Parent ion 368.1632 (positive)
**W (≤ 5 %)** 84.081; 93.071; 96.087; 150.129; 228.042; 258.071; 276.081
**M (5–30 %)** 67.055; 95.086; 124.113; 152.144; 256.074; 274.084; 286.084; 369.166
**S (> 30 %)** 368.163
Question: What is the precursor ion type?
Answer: [M+H]+
Question: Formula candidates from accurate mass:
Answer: C12H25F4N3O3S (+1.8 ppm), C11H24F3N3O7 (-1.9 ppm), C19H26ClNO4 (+2.4 ppm), C9H24ClF2N7O4 (+3.5 ppm), C15H22ClN7O2 (+9.7 ppm); 72 CHNOPSFCl formulas within 10 ppm
Question: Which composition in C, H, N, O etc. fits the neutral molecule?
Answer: C19H26ClNO4
Question: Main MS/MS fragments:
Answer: 286.084 C13H17ClNO4+, 274.084 C12H17ClNO4+, 256.074 C12H15ClNO3+, 152.144 C10H18N+, 124.113 C8H14N+, 95.086 C7H11+, 93.071 C7H9+, 67.055 C5H7+
Question: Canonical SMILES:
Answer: CC1CN(CCOc2ccc(C(=O)O)cc2Cl)CC2(CCCCC2)O1
Question: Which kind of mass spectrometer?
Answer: Bruker timsTOF Pro 2
Question: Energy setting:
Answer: stepped 20/40/60 eV
Question: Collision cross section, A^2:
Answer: 188.7
